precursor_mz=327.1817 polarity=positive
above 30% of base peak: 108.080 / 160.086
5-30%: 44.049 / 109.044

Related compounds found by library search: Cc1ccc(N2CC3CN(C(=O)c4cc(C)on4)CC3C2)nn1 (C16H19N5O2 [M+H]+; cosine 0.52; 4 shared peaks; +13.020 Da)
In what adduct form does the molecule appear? [M+H]+
Exact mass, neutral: 326.1743
Which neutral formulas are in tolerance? C9H24FN8O2P (+0.1 ppm), C18H22N4O2 (+0.5 ppm), C14H27FO7 (+1.0 ppm); 16 CHNOPSFCl formulas within 5 ppm
What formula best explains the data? C18H22N4O2
Major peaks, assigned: 160.086 C9H10N3+, 108.080 C7H10N+, 44.049 C2H6N+
2D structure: Cc1ccc(C)n1CCC(=O)Nc1ccc2c(c1)nc(CO)n2C
MS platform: Orbitrap ID-X
CE: NCE 60
